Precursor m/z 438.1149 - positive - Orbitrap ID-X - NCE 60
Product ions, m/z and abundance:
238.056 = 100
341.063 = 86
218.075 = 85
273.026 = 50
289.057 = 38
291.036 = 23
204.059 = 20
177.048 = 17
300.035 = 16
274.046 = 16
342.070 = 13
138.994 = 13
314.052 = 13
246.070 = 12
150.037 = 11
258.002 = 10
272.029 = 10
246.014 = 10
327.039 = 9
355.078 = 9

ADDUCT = [M+H]+
FORMULA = C22H20ClN5OS
NAME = (+)-JQ1 PA
SMILES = C#CCNC(=O)CC1N=C(c2ccc(Cl)cc2)c2c(sc(C)c2C)-n2c(C)nnc21
